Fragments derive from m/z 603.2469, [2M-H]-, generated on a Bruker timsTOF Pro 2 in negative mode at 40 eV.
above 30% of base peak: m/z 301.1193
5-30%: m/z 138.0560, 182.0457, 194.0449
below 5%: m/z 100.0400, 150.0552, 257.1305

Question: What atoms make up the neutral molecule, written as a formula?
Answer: C16H18N2O4
Question: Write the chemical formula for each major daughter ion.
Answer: 301.1193 C16H17N2O4-, 182.0457 C8H8NO4-, 138.0560 C7H8NO2-
Question: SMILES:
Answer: C1(=O)CC(C(=O)NC2(C(=O)O)CC2)CN1c1ccc(C)cc1
Question: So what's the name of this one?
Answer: 1-[1-(4-methylphenyl)-5-oxopyrrolidine-3-amido]cyclopropane-1-carboxylic acid
